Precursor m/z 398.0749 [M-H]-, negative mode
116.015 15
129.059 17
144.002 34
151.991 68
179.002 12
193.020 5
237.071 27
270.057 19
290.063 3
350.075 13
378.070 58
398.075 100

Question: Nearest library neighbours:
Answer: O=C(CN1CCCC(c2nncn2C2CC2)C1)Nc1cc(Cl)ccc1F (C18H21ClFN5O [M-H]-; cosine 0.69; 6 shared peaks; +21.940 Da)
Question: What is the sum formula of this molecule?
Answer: C17H19ClFN3O3S
Question: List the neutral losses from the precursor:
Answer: FH (hydrogen fluoride) to 378.070
Question: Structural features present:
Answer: amide; aniline nitrogen; sulfonamide; benzene ring; aryl fluoride; aryl chloride
Question: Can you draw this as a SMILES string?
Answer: Cc1ccc(NCC(=O)Nc2ccc(Cl)cc2F)cc1S(=O)(=O)N(C)C
Question: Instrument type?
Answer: Bruker timsTOF Pro 2
Question: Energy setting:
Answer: 20/40/60 eV combined
Question: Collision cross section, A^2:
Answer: 194.4
